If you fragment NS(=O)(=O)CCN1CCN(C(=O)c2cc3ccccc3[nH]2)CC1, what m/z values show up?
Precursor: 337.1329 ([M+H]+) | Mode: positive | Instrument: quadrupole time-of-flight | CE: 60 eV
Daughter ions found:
70.0650	47	C4H8N+
84.0684	50	C4H8N2+
84.0809	55	C5H10N+
89.0387	999
99.0921	232	C5H11N2+
113.1075	48	C6H13N2+
116.0497	764	C8H6N+
134.0276	40	C4H8NO2S+
144.0447	737	C9H6NO+
194.0970	22
Collision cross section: 185.5
